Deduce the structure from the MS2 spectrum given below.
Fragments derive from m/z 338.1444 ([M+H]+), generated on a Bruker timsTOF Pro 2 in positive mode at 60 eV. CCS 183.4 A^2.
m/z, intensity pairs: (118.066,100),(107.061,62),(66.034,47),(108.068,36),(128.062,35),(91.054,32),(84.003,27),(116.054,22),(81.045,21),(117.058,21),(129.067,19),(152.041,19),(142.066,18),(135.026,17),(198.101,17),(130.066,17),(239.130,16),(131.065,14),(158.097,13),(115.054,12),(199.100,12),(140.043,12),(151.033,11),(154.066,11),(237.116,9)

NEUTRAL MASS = 337.1361
PRECURSOR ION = C18H20N5S+
FRAGMENTS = 108.068 C6H8N2+; 107.061 C6H7N2+; 91.054 C7H7+
FORMULA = C18H19N5S
RDBE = 12
GROUPS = benzene ring, pyrimidine
SMILES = C=CCn1c(Sc2cc(C)nc(C)n2)nnc1-c1ccc(C)cc1
